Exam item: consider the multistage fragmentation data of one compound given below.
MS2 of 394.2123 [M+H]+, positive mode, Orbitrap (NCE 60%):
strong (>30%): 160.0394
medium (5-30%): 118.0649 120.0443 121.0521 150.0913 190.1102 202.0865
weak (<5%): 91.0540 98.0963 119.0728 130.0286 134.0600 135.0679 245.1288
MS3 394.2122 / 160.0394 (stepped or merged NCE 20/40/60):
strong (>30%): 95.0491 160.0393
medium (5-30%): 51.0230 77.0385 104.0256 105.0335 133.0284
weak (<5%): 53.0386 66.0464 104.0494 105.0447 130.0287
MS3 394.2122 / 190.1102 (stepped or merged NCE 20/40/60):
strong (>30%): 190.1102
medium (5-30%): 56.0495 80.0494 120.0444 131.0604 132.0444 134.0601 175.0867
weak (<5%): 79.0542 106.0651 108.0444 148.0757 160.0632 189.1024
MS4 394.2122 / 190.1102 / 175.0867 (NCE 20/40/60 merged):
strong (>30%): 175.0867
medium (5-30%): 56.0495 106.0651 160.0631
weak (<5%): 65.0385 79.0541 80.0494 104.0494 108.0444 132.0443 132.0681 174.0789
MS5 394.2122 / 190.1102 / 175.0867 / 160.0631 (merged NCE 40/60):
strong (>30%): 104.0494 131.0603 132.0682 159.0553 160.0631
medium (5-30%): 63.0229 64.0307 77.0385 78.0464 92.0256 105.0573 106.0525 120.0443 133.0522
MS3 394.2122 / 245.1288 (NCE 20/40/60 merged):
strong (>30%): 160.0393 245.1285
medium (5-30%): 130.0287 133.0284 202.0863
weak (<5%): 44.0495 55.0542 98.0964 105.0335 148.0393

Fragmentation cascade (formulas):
C23H28N3O3+, minus C14H22N2O gives C9H6NO2+
C23H28N3O3+, minus C12H14NO2 gives C11H14N2O+, minus CH3 gives C10H11N2O+, minus CH3 gives C9H8N2O+
C23H28N3O3+, minus C9H11NO gives C14H17N2O2+
Formula	C23H27N3O3
Smiles	COc1ccccc1N1CCN(CCCCN2C(=O)c3ccccc3C2=O)CC1
